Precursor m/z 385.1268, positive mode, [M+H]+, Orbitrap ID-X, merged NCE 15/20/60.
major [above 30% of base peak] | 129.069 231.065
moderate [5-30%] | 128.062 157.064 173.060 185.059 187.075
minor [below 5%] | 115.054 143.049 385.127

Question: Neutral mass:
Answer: 384.1209
Question: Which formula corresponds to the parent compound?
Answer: C21H20O7
Question: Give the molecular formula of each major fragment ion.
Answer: 231.065 C13H11O4+, 187.075 C12H11O2+, 129.069 C10H9+
Question: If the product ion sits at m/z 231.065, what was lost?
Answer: C8H10O3
Question: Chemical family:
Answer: Lignan lactones
Question: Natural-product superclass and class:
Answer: Shikimates and Phenylpropanoids / Lignans
Question: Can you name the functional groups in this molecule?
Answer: lactone, phenol, methoxy, benzene ring
Question: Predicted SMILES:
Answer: COc1cc(C2c3cc4c(cc3CC3COC(=O)C32)OCO4)cc(OC)c1O
Question: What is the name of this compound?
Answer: 4'-Demethyldeoxypodophyllotoxin
Question: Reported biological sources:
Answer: Sinopodophyllum hexandrum, Dysosma versipellis and 1 more
